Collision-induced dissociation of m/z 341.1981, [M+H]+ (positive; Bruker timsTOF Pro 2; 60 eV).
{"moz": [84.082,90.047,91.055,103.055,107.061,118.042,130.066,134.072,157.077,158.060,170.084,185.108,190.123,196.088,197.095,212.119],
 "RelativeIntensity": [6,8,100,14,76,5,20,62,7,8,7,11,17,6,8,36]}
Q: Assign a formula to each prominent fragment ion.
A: 134.072 C7H8N3+; 107.061 C6H7N2+; 91.055 C7H7+
Q: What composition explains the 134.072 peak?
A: C7H8N3+
Q: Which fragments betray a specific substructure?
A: 91.055 = benzyl/tropylium
Q: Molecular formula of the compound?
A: C19H24N4O2
Q: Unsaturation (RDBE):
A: 10
Q: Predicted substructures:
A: amide; alcohol; tertiary amine; benzene ring; piperidine; pyrimidine
Q: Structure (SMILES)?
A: CCc1ncc(NC(=O)C(c2ccccc2)N2CCC(O)CC2)cn1
